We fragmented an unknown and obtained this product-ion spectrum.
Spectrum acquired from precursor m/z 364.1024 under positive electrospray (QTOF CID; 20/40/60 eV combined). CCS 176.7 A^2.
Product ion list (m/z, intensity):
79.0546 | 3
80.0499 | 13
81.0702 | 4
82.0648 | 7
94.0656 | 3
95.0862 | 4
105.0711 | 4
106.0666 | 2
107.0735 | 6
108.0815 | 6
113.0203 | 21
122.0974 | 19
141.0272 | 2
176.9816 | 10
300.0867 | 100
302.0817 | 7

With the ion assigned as [M+H]+, the free molecule has mass 364.1024 - 1.0073 = 363.0951.
106 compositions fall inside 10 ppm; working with C15H19F2NO5S (-0.2 ppm; RDBE 6).
Identify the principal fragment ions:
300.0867 C14H16F2NO2S+, loss of CH4O3
176.9816 C6H3F2O2S+, loss of C9H17NO3
113.0203 C6H3F2+, loss of C9H17NO5S
95.0862 C7H11+, loss of C8H9F2NO5S
82.0648 C5H8N+, loss of C10H12F2O5S
81.0702 C6H9+, loss of C9H11F2NO5S
80.0499 C5H6N+, loss of C10H14F2O5S
79.0546 C6H7+, loss of C9H13F2NO5S
Proposed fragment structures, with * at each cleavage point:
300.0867 *C(C)(C)C1(*)CCN(S(=O)(=O)c2cc(F)cc(F)c2)CC1
176.9816 *S(=O)(=O)c1cc(F)cc(F)c1
113.0203 *c1cc(F)cc(F)c1
ID: CC(C)(C(=O)O)C1(O)CCN(S(=O)(=O)c2cc(F)cc(F)c2)CC1  FORMULA: C15H19F2NO5S
